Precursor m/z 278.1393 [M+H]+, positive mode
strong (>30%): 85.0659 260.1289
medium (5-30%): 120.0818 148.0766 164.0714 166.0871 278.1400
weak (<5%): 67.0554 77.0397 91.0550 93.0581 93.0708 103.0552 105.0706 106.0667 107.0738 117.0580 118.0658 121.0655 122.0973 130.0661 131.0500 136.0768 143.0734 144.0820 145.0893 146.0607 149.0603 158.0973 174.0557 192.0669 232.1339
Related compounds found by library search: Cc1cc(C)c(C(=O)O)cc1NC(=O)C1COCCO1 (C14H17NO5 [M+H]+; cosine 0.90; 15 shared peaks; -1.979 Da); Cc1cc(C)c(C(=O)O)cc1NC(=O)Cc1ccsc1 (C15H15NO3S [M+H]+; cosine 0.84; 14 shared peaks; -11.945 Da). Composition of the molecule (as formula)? C15H19NO4. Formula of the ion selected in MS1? C15H20NO4+. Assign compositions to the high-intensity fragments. 260.1289 C15H18NO3+, 166.0871 C9H12NO2+, 164.0714 C9H10NO2+, 148.0766 C9H10NO+, 122.0973 C8H12N+, 120.0818 C8H10N+, 85.0659 C5H9O+, 77.0397 C6H5+. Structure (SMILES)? Cc1cc(C)c(C(=O)O)cc1NC(=O)C1CCCCO1. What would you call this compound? 2,4-dimethyl-5-(oxane-2-amido)benzoic acid. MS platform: Bruker timsTOF Pro 2. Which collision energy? stepped 20/40/60 eV. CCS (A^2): 167.7.
